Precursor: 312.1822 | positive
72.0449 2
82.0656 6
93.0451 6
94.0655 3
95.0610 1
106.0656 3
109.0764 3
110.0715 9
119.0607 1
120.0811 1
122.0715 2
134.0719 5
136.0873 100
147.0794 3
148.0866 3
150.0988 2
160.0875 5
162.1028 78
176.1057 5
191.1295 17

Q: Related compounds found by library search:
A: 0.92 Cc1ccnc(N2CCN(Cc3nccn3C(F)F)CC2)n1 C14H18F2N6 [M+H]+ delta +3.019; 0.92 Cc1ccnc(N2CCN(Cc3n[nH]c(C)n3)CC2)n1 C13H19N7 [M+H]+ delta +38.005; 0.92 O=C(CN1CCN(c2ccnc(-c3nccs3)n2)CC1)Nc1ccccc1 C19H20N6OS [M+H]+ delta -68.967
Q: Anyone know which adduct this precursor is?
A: [M+H]+
Q: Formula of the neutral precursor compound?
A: C17H21N5O
Q: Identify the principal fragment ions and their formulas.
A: 191.1295 C10H15N4+, 162.1028 C9H12N3+, 136.0873 C7H10N3+
Q: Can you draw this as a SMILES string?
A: Cc1ccnc(N2CCN(CC(=O)Nc3ccccc3)CC2)n1
Q: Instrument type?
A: Bruker timsTOF Pro 2
Q: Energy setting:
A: 40 eV
Q: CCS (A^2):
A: 182.0
